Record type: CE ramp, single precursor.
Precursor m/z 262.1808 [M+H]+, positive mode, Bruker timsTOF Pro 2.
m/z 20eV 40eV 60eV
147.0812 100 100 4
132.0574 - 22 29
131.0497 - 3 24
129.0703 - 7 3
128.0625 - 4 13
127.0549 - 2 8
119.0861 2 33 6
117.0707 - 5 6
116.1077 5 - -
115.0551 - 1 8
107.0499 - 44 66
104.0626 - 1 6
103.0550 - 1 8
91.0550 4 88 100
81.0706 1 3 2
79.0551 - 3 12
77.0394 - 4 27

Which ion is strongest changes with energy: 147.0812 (C10H11O+) at the low end, 91.0550 (C7H7+) at the high end.
Question: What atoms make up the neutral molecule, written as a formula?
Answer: C16H23NO2
Question: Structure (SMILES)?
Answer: c1cccc2c1C(NC1CCC(O)CC1)CCCO2
Question: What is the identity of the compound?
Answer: 4-[(2,3,4,5-tetrahydro-1-benzoxepin-5-yl)amino]cyclohexan-1-ol
